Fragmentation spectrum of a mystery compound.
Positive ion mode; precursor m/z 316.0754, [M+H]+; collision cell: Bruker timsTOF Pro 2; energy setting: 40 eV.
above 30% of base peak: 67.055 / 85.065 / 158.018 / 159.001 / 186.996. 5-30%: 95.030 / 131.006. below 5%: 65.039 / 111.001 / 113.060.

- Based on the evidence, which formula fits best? C14H15ClFNO4
- Give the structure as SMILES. O=C(NC(C(=O)O)c1ccc(Cl)c(F)c1)C1CCOCC1
